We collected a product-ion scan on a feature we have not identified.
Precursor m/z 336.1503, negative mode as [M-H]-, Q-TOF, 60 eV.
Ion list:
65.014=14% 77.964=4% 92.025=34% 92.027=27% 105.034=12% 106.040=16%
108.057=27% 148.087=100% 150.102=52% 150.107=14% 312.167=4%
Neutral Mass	337.1572
Fragments	150.102 C8H12N3-, 148.087 C8H10N3-, 108.057 C5H6N3-, 106.040 C5H4N3-, 92.025 C4H2N3-, 77.964 NO2S-
Formula	C15H23N5O2S
Smiles	CCCCc1ccnc(NS(=O)(=O)c2c(C)nn(CC)c2C)n1
